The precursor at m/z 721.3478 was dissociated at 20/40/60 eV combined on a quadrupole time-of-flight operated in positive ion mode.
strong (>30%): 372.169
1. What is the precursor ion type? [2M+Na]+
2. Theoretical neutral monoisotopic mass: 349.1790
3. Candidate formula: C21H23N3O2
4. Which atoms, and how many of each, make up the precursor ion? C42H46N6NaO4+
5. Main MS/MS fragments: 372.169 C21H23N3NaO2+
